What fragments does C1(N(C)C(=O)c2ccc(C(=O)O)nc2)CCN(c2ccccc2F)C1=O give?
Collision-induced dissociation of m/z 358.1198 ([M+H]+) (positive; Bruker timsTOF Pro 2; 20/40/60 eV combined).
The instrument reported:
[122.0406, 0.16] [C7H5FN+]; [124.0563, 0.15] [C7H7FN+]; [150.0191, 0.10] [C7H4NO3+]
[191.0985, 0.15] [C11H12FN2+]; [207.0938, 0.47] [C11H12FN2O+]; [227.0618, 0.10]
[229.0781, 0.30]; [281.0729, 0.20] [C16H10FN2O2+]; [284.1202, 0.11] [C16H15FN3O+]
[312.1149, 0.91] [C17H15FN3O2+]; [340.1097, 0.33] [C18H15FN3O3+]; [358.1204, 1.00] [C18H17FN3O4+]
CCS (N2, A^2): 182.7
